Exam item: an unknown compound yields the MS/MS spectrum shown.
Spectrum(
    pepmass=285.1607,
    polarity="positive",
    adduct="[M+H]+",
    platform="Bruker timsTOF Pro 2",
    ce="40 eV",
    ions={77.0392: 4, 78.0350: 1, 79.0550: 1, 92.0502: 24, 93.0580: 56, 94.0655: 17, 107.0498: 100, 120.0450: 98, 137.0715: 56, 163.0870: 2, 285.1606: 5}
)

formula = C17H20N2O2
smiles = CC(CCc1ccc(O)cc1)NC(=O)Cc1cccnc1
name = N-[4-(4-hydroxyphenyl)butan-2-yl]-2-(pyridin-3-yl)acetamide
